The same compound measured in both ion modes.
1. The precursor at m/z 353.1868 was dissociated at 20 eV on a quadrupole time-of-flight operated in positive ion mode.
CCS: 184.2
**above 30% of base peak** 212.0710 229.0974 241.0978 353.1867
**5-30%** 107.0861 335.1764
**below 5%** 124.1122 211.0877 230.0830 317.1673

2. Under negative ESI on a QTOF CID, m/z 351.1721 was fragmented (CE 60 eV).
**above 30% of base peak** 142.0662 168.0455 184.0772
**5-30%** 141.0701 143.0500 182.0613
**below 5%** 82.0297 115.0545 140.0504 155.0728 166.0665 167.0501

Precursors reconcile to 352.1795 from 353.1868 as [M+H]+; 352.1794 from 351.1721 as [M-H]-.
Question: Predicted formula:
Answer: C21H24N2O3
Question: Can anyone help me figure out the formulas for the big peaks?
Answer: from the [M+H]+ precursor, 335.1764 C21H23N2O2+; 241.0978 C14H13N2O2+; 229.0974 C13H13N2O2+; 212.0710 C13H10NO2+; 107.0861 C8H11+
Question: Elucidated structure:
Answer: Cc1[nH]c(=O)c(C(=O)NCCC2CC3CCC2O3)cc1-c1ccccc1
